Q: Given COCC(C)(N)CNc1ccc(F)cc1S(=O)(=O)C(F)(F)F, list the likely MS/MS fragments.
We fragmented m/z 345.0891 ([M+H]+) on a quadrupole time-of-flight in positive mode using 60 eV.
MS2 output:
162.072 <97>[C10H9FN+] 148.056 <55>[C9H7FN+] 122.040 <999>[C7H5FN+] 96.037 <101>[C6H5F+] 95.029 <28>[C6H4F+]
CCS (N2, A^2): 166.8
